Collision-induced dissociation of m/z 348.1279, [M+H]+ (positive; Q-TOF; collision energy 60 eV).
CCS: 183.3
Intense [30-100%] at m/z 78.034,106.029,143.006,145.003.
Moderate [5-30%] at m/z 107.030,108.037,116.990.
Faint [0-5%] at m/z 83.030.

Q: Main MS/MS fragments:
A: 143.006 C7H5ClF+; 106.029 C6H4NO+; 78.034 C5H4N+
Q: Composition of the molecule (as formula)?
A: C18H19ClFN3O
Q: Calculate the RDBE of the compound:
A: 10
Q: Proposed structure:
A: N1(C(=O)c2ccncc2)CCC(NCc2ccc(Cl)c(F)c2)CC1
